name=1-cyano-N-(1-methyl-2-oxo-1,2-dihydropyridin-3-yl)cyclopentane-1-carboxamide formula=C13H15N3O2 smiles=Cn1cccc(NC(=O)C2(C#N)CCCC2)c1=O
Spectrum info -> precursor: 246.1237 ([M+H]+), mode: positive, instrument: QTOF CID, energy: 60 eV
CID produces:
- 5 to 30%: 65.0382 [C5H5+]
- over 30%: 67.0542 [C5H7+] 78.0336 [C5H4N+] 80.0497 [C5H6N+] 81.0444 [C4H5N2+] 92.0367 [C5H4N2+] 95.0606 [C5H7N2+] 135.0562 [C7H7N2O+]
CCS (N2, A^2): 156.1
